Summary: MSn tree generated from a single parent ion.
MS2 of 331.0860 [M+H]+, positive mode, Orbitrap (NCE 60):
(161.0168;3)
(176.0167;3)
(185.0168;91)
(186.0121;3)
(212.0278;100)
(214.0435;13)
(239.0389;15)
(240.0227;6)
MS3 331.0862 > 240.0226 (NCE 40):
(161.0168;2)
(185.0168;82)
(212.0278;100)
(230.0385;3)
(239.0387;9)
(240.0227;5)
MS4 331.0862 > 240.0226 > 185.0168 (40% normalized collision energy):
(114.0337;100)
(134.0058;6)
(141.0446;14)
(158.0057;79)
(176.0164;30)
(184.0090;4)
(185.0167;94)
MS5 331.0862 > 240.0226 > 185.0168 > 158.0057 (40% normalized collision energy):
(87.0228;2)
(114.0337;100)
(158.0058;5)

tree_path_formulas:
C15H15N4O3S+ -(C3H9NO2)-> C12H6N3OS+ -(C2HNO)-> C10H5N2S+ -(CHN)-> C9H4NS+
Which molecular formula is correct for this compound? C15H14N4O3S. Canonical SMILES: O=C(NC(CO)CO)c1nccnc1-c1nc2ccccc2s1.
